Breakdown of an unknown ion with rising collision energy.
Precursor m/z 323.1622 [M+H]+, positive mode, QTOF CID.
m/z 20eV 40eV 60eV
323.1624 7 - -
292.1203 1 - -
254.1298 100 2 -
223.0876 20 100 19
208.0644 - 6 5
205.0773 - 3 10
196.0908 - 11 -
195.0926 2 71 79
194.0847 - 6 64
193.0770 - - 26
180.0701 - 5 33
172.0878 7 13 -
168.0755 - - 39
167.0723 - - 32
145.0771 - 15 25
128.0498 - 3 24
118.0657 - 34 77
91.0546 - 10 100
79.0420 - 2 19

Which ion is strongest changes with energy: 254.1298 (C15H16N3O+) at the low end, 91.0546 (C7H7+) at the high end.
FORMULA	C17H18N6O
NAME	N-methyl-2-[({4-[(1H-1,2,4-triazol-1-yl)methyl]phenyl}methyl)amino]pyridine-3-carboxamide
SMILES	N(C)C(=O)c1cccnc1NCc1ccc(Cn2cncn2)cc1
